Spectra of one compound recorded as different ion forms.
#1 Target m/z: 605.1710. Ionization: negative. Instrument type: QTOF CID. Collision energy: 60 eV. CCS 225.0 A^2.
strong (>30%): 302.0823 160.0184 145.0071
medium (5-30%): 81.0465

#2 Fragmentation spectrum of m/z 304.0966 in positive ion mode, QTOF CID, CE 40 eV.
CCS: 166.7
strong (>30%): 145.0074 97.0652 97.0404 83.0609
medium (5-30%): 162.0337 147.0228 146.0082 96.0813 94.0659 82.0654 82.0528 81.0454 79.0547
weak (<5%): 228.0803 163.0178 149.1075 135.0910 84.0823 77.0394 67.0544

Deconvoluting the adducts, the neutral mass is 303.0891 from 605.1710 as [2M-H]-, 303.0893 from 304.0966 as [M+H]+.
1. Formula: C11H17N3O5S
2. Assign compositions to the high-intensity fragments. from the [2M-H]- precursor, 160.0184 C4H6N3O2S-; 145.0071 C4H5N2O2S-; 81.0465 C4H5N2-
3. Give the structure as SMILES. Cn1nccc1S(=O)(=O)NC(C(=O)O)C1CCOCC1
4. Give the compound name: 2-(1-methyl-1H-pyrazole-5-sulfonamido)-2-(oxan-4-yl)acetic acid
